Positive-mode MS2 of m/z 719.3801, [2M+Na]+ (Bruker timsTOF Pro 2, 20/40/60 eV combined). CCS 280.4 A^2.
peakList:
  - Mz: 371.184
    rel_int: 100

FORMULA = C21H24N4O
